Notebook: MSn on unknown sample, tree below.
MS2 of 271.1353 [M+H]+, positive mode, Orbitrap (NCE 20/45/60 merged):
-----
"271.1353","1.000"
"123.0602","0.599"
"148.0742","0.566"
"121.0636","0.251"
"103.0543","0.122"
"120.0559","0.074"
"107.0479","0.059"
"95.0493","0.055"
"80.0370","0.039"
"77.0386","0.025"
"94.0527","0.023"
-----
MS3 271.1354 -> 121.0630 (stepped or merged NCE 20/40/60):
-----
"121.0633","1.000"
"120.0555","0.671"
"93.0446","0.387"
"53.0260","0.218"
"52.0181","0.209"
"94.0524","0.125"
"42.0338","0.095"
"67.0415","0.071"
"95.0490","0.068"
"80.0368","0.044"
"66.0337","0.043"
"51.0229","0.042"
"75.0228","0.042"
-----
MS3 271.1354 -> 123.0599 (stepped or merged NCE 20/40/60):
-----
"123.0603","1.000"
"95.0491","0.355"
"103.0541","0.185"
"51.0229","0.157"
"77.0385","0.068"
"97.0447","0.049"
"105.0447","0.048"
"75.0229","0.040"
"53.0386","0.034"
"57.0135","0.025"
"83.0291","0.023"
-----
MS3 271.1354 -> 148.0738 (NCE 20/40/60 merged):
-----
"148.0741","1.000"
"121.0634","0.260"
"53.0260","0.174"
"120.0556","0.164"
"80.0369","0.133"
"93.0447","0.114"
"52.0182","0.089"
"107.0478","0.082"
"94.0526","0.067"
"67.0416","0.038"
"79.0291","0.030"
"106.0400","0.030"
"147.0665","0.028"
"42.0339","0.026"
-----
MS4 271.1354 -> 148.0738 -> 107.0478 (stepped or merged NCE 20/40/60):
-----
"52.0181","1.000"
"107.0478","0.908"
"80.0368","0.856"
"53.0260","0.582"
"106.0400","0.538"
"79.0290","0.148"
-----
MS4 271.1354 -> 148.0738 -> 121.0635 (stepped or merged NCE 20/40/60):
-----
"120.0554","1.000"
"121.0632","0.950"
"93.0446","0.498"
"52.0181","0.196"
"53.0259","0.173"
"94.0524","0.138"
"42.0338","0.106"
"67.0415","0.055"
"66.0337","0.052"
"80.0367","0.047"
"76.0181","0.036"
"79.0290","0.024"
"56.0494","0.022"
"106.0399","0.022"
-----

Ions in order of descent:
C15H16FN4+ -(C7H8N4)-> C8H8F+
C15H16FN4+ -(C8H8F)-> C7H8N4+ -(C2H3N)-> C5H5N3+
C15H16FN4+ -(C8H8F)-> C7H8N4+ -(CHN)-> C6H7N3+
{"formula": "C15H15FN4", "smiles": "c1nc2n[nH]c(C)c2cc1NCc1cc(C)ccc1F"}
